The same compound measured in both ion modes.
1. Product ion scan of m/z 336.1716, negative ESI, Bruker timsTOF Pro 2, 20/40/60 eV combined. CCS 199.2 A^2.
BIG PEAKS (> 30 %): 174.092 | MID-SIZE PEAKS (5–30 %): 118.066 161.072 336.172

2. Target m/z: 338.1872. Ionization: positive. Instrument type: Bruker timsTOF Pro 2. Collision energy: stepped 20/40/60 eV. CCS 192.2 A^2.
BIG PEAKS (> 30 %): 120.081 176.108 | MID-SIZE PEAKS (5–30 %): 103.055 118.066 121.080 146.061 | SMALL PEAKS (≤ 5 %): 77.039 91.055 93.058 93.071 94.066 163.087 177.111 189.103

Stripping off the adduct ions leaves 337.1789 from 336.1716 as [M-H]-, 337.1799 from 338.1872 as [M+H]+.
Molecular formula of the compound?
C20H23N3O2
Fragment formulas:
from the [M+H]+ precursor, 176.108 C11H14NO+, 146.061 C9H8NO+, 120.081 C8H10N+, 118.066 C8H8N+, 103.055 C8H7+
Annotated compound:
N-[1-(4-propanamidophenyl)ethyl]-2,3-dihydro-1H-isoindole-2-carboxamide
Assigned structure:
CCC(=O)Nc1ccc(C(C)NC(=O)N2Cc3ccccc3C2)cc1
